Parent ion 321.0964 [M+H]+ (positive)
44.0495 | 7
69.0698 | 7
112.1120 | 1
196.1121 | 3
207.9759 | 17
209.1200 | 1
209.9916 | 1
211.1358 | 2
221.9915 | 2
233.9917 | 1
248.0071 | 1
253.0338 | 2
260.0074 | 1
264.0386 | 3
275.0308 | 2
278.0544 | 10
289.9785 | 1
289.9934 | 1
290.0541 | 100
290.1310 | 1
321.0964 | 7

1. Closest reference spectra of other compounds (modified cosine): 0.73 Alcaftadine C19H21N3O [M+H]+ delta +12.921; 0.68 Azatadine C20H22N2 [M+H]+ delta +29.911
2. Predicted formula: C16H21BrN2
3. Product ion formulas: 290.0541 C15H17BrN+, 278.0544 C14H17BrN+, 207.9759 C9H7BrN+, 69.0698 C5H9+, 44.0495 C2H6N+
4. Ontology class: Tryptamines and derivatives
5. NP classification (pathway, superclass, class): Alkaloids > Tryptophan alkaloids
6. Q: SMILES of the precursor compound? C=CC(C)(C)c1[nH]c2cc(Br)ccc2c1CCNC
7. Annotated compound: desformylflustrabromine
8. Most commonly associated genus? Flustra
9. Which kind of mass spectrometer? Orbitrap ID-X
10. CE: NCE 20%
